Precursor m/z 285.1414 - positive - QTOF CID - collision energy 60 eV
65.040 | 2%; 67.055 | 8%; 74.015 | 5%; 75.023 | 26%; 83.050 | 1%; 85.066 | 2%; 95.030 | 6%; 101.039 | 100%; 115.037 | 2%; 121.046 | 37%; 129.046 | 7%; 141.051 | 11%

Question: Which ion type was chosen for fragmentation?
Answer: [M+H]+
Question: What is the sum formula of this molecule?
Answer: C14H18F2N2O2
Question: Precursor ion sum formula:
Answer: C14H19F2N2O2+
Question: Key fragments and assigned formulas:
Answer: 141.051 C8H7F2+, 75.023 C6H3+, 67.055 C5H7+
Question: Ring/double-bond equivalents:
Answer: 6
Question: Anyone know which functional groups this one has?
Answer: urea; benzene ring; aryl fluoride
Question: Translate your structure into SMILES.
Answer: O=C(NCCc1cc(F)ccc1F)NCC1CCOC1
